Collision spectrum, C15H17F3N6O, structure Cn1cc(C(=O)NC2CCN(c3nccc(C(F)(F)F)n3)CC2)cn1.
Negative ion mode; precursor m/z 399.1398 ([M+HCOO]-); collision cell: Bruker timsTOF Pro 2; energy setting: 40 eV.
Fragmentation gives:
major: 81.046 [C4H5N2-] 353.135 [C15H16F3N6O-] | moderate: 162.028 [C5H3F3N3-] 178.095 191.086 228.076 [C10H9F3N3-] 271.082 [C11H10F3N4O-] 354.134
Ion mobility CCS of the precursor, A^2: 195.3
